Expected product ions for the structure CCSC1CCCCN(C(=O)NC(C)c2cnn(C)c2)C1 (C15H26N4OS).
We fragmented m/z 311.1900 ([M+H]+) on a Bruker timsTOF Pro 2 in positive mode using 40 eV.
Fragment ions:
Major [30-100%]: 109.077 [C6H9N2+]
Moderate [5-30%]: 158.064 [C7H12NOS+]	124.076 [C7H10NO+]	81.071 [C6H9+]	158.101 [C8H16NS+]	96.081 [C6H10N+]	79.055 [C6H7+]	98.097 [C6H12N+]
Ion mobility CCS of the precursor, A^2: 175.4
